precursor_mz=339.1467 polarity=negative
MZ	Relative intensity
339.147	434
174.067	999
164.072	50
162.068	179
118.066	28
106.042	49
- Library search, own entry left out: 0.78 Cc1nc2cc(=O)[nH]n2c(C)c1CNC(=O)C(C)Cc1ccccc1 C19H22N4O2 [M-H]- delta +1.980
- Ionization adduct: [M-H]-
- From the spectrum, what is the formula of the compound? C18H20N4O3
- Assigned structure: COc1ccccc1CC(=O)NCc1c(C)nc2cc(=O)[nH]n2c1C
- Instrument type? Bruker timsTOF Pro 2
- CE: stepped 20/40/60 eV
- CCS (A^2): 180.4
